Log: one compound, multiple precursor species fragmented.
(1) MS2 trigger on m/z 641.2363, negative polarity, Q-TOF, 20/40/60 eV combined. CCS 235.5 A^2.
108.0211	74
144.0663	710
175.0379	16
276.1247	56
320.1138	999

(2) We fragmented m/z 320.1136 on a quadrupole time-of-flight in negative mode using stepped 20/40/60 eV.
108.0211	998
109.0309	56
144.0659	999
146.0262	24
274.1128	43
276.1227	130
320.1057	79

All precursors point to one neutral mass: 321.1218 from 641.2363 as [2M-H]-, 321.1209 from 320.1136 as [M-H]-.
Deduce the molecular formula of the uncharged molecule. C16H19NO6. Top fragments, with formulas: from the [M-H]- precursor, 274.1128 C15H16NO4-; 109.0309 C6H5O2-; 108.0211 C6H4O2-. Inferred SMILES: C1(C(=O)N2CCOCC2CC(=O)O)Oc2ccccc2OC1C.
